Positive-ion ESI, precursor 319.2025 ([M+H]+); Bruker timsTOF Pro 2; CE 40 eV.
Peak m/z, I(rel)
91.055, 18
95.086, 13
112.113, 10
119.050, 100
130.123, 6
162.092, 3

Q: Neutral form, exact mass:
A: 318.1943
Q: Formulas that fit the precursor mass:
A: C15H27FN2O4 (-0.8 ppm), C16H31O4P (-2.4 ppm), C18H26N2O3 (+2.8 ppm), C11H23FN8O2 (+7.6 ppm), C15H27F5O (-9.4 ppm); 18 CHNOPSFCl formulas within 10 ppm
Q: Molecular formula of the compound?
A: C18H26N2O3
Q: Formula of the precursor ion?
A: C18H27N2O3+
Q: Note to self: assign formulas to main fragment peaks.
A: 130.123 C7H16NO+; 119.050 C8H7O+; 112.113 C7H14N+; 95.086 C7H11+; 91.055 C7H7+
Q: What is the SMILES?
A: Cc1cccc(C(=O)NC(C)C(=O)NCC2CCCCC2O)c1
